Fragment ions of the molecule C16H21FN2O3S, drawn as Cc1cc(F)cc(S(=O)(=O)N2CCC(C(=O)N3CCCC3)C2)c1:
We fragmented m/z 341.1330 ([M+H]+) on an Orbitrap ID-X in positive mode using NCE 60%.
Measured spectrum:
<peaks>
72.0804 [1.00]
109.0445 [0.76]
127.0551 [0.67]
137.0508 [0.37]
126.0910 [0.32]
68.0491 [0.15]
173.0067 [0.10]
70.0648 [0.07]
</peaks>
